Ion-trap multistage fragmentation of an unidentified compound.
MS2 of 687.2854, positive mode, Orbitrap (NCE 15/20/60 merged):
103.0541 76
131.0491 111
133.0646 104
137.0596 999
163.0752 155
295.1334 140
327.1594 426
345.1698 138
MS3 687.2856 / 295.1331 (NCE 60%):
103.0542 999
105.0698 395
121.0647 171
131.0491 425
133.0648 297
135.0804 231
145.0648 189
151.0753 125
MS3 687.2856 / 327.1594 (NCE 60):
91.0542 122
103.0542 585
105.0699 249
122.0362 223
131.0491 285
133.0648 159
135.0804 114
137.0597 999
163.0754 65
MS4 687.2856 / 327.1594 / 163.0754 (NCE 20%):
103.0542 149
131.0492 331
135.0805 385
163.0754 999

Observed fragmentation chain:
C32H47O16+, minus C13H28O13 gives C19H19O3+
C32H47O16+, minus C12H24O12 gives C20H23O4+, minus C10H12O2 gives C10H11O2+
{"adduct": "[M+H]+", "formula": "C32H46O16", "smiles": "COc1cc(CC(COC2OC(CO)C(O)C(O)C2O)C(COC2OC(CO)C(O)C(O)C2O)Cc2ccc(O)c(OC)c2)ccc1O", "name": "Secoisolariciresinol diglucoside"}
